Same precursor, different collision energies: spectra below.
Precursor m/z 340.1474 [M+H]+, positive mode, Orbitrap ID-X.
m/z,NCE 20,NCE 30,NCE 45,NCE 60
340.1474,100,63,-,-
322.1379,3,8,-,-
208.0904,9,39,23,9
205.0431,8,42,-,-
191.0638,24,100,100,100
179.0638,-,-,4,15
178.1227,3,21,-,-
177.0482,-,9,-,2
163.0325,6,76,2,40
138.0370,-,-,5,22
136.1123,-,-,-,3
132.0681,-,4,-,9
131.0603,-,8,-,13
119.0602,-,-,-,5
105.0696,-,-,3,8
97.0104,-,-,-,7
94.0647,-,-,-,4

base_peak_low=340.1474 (C19H22N3OS+); base_peak_high=191.0638 (C10H11N2S+)
Fragments: 208.0904 C10H14N3S+, 205.0431 C10H9N2OS+, 191.0638 C10H11N2S+, 179.0638 C9H11N2S+, 178.1227 C11H16NO+, 163.0325 C8H7N2S+
Formula: C19H21N3OS
Smiles: Cn1cc(-c2cccs2)nc1CCNC(=O)CCc1ccccc1
